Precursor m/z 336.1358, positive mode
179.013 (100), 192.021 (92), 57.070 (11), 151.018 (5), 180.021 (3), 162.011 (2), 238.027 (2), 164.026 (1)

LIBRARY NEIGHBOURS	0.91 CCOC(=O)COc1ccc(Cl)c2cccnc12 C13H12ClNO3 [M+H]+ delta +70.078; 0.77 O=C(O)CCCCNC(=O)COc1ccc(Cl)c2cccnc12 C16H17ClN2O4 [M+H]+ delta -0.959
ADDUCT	[M+H]+
NEUTRAL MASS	335.1288
FORMULA	C18H22ClNO3
FRAGMENTS	192.021 C10H7ClNO+; 57.070 C4H9+
DIAGNOSTIC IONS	57.070 = butyl cation
CLASS	Benzenoids > Benzene and substituted derivatives > Phenoxyacetic acid derivatives
GROUPS	ester; benzene ring; pyridine; aryl chloride
SMILES	CCCCCC(C)OC(=O)COc1ccc(Cl)c2cccnc12
NAME	Cloquintocet-mexyl
INSTRUMENT	Orbitrap ID-X
COLLISION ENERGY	NCE 60
